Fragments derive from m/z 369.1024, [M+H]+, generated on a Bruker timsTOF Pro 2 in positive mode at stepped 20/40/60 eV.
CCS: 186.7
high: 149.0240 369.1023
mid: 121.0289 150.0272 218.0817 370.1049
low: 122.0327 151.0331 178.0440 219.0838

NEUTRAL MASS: 368.0943
CANDIDATE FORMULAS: C18H16N4O3S (+2.2 ppm), C13H16F4N4O2S (+5.7 ppm), C18H21FO3S2 (+9.5 ppm); 142 CHNOPSFCl formulas within 10 ppm
FORMULA: C18H16N4O3S
FRAGMENTS: 218.0817 C12H12NO3+, 178.0440 C8H8N3S+, 149.0240 C8H5O3+, 121.0289 C7H5O2+
RDBE: 13
GROUPS: amide; benzene ring; piperazine; thiophene; pyrimidine
SMILES: C1Oc2ccc(C(=O)N3CCN(c4ncnc5ccsc45)CC3)cc2O1
